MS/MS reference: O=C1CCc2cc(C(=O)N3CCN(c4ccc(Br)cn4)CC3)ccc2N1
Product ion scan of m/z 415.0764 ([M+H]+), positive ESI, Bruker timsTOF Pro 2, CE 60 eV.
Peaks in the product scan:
[91.0547,10]
[104.0500,8]
[117.0580,9]
[118.0657,43]
[146.0607,41]
[174.0556,100]
CCS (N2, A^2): 190.4
